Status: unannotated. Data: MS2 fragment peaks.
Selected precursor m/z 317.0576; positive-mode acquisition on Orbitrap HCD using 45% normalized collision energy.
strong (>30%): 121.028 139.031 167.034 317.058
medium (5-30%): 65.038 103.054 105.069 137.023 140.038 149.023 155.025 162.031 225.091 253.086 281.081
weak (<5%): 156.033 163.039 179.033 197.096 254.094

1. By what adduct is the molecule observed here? [M+H]+
2. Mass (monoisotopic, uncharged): 316.0502
3. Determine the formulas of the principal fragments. 281.081 C17H13O4+, 253.086 C16H13O3+, 225.091 C15H13O2+, 149.023 C8H5O3+, 140.038 C8H9Cl+, 139.031 C8H8Cl+, 105.069 C8H9+, 103.054 C8H7+
4. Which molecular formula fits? C17H13ClO4
5. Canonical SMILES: Cc1cc(Oc2coc3cc(O)ccc3c2=O)cc(C)c1Cl
